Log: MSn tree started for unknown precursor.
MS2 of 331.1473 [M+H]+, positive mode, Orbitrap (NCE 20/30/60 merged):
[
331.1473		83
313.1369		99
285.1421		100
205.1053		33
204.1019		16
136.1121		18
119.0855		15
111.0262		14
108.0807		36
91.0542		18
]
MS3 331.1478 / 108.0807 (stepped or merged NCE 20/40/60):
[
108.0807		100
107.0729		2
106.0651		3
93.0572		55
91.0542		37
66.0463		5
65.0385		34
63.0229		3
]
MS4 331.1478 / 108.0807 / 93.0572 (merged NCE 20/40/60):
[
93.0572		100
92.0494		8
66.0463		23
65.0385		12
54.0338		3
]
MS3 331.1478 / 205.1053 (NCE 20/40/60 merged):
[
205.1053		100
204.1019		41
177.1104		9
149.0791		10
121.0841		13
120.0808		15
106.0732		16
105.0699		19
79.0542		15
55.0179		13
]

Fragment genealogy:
C18H23N2O2S+, minus C11H13NO2S gives C7H10N+, minus CH3 gives C6H7N+
Formula	C18H22N2O2S
Smiles	CCCC1CC(C)(c2csc(Nc3ccc(C)cc3)n2)OC1=O
